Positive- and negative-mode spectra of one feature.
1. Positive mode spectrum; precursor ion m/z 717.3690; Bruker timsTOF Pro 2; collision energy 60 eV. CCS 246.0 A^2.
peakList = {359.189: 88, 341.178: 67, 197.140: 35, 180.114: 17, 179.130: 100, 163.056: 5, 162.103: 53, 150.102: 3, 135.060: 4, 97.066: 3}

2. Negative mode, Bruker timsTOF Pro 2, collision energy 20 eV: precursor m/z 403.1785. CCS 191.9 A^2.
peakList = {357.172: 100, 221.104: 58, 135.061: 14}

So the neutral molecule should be 358.1809 from 717.3690 as [2M+H]+; 358.1803 from 403.1785 as [M+HCOO]-.
formula	C19H23FN4O2
fragments	from the [M+HCOO]- precursor, 357.172 C19H22FN4O2-, 221.104 C10H13N4O2-, 135.061 C9H8F-
smiles	Cn1cnnc1C1CC(O)C(CNC(=O)CC=Cc2cccc(F)c2)C1
